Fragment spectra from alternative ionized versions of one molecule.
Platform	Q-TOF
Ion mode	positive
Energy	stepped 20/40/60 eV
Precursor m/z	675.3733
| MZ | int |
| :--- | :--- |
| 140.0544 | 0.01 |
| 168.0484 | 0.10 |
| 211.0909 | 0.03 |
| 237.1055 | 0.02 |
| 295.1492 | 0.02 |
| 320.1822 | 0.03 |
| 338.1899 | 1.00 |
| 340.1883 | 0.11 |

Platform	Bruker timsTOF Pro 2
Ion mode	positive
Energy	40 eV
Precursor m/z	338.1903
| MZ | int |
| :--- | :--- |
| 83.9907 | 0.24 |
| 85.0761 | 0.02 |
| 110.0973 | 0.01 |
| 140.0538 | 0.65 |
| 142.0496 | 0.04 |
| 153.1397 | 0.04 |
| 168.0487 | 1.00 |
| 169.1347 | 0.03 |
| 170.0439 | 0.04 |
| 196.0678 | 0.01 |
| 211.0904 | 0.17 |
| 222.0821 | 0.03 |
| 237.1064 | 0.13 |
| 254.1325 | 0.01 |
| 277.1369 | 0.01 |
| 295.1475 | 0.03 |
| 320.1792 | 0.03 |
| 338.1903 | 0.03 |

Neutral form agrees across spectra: 337.1830 from 675.3733 as [2M+H]+; 337.1830 from 338.1903 as [M+H]+.
formula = C17H27N3O2S
fragments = from the [M+H]+ precursor, 237.1064 C12H17N2OS+; 211.0904 C10H15N2OS+; 168.0487 C8H10NOS+; 140.0538 C7H10NS+; 83.9907 C3H2NS+
smiles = CC(C)(C)c1ncc(C(=O)N2CCN(C3CCCC3O)CC2)s1
